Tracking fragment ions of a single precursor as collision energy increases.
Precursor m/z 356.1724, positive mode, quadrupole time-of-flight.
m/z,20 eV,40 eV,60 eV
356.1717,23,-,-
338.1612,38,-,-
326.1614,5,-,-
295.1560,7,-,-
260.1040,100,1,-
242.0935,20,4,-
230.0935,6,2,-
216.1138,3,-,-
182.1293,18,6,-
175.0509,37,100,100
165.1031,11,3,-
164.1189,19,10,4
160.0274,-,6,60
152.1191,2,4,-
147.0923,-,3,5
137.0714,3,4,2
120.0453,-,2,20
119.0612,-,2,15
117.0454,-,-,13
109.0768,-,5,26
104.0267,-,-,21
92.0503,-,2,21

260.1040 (C13H14N3O3+) is most intense at low collision energy but is overtaken by 175.0509 (C9H7N2O2+) at high collision energy.
Adduct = [M+H]+
Fragments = 338.1612 C18H20N5O2+, 260.1040 C13H14N3O3+, 242.0935 C13H12N3O2+, 182.1293 C9H16N3O+, 175.0509 C9H7N2O2+, 165.1031 C9H13N2O+, 164.1189 C9H14N3+, 120.0453 C7H6NO+
Formula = C18H21N5O3
Smiles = COc1cccc2c(C(=O)NC3CCOC3c3cnn(C)c3C)n[nH]c12
Name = N-[(2R,3S)-2-(1,5-dimethyl-1H-pyrazol-4-yl)oxolan-3-yl]-7-methoxy-1H-indazole-3-carboxamide
